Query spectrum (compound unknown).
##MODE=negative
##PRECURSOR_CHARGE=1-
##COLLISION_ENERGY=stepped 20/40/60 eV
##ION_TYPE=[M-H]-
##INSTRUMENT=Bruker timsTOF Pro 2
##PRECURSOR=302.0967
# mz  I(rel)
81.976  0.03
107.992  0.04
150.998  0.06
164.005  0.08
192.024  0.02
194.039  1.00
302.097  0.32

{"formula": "C15H17N3O2S", "smiles": "CN(Cc1nc2ccsc2c(=O)[nH]1)C(=O)CC1C=CCC1"}
